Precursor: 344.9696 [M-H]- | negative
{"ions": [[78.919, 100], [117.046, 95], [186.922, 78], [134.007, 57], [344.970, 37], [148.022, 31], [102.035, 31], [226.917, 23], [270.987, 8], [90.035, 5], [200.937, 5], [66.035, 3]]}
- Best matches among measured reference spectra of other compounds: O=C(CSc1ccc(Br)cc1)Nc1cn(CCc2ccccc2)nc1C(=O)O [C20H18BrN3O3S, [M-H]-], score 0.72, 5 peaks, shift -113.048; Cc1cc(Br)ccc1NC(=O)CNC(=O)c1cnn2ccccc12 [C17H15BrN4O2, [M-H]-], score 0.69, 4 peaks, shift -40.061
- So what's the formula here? C15H11BrN2OS
- What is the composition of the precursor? C15H10BrN2OS-
- rdbe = 11
- Structure, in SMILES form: N#Cc1ccc(NC(=O)CSc2ccc(Br)cc2)cc1
- Instrument: Orbitrap ID-X, MSn scans merged into one pseudo-MS2
- Collision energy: merged NCE 20/30/40/60
